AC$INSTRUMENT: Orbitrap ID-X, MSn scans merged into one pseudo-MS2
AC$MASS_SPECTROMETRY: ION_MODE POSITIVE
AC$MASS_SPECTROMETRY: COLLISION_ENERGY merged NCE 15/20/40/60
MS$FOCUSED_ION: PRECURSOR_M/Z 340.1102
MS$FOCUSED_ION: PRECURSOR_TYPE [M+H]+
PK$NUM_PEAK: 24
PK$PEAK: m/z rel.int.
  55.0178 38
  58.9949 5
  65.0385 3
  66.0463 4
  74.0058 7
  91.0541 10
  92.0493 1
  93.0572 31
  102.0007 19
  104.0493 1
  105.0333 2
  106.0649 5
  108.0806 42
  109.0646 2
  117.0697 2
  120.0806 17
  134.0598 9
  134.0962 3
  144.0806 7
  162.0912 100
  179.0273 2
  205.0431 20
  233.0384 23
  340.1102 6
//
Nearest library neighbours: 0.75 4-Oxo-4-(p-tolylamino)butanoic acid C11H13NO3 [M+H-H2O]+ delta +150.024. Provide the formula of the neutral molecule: C18H17N3O2S. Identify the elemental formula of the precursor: C18H18N3O2S+. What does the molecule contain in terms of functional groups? amide, thioether, benzene ring. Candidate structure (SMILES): Cc1ccccc1NC(=O)CCSc1nnc(-c2ccccc2)o1.
